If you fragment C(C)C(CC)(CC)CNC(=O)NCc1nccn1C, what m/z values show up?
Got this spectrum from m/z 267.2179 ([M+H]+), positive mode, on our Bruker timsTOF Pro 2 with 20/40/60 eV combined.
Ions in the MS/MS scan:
95.0610; 999 (C5H7N2+)
112.0878; 284 (C5H10N3+)
138.0671; 564 (C6H8N3O+)
267.2190; 79 (C14H27N4O+)
CCS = 171.4
